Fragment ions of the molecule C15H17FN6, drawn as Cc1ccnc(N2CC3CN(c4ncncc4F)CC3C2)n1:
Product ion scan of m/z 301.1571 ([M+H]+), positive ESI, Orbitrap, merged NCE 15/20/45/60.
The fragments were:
mz,intensity,formula
44.0494,14,C2H6N+
67.0540,3,C5H7+
79.0540,3,C6H7+
95.0601,2,C5H7N2+
99.0351,15,C4H4FN2+
110.0710,4,C5H8N3+
114.0460,3,C4H5FN3+
122.0710,15,C6H8N3+
126.0459,11,C5H5FN3+
136.0868,21,C7H10N3+
140.0617,5,C6H7FN3+
160.0868,40,C9H10N3+
174.1026,7,C10H12N3+
188.1181,5,C11H14N3+
301.1571,100,C15H18FN6+
